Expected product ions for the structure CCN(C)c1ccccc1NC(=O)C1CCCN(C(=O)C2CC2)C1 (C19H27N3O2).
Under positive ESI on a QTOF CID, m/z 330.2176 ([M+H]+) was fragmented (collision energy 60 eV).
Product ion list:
Peak  m/z  I(rel)  Annotation
1  199.1229  45  C13H15N2+
2  185.1072  63  C12H13N2+
3  147.0925  36  C9H11N2+
4  133.0767  50  C8H9N2+
5  122.0843  144  C7H10N2+
6  119.0609  45  C7H7N2+
7  112.0762  633  C6H10NO+
8  110.0610  34  C6H8NO+
9  107.0605  33  C6H7N2+
10  96.0809  39  C6H10N+
11  84.0811  999  C5H10N+
